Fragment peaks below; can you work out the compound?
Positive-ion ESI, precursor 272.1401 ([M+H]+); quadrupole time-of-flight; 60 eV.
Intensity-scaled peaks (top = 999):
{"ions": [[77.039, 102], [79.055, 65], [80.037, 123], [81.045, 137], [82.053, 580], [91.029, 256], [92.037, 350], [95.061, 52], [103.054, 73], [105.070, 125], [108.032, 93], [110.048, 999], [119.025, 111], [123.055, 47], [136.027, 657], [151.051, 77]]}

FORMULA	C15H17N3O2
GROUPS	methoxy; urea; benzene ring; pyridine
SMILES	COc1ncccc1NC(=O)NC(C)c1ccccc1
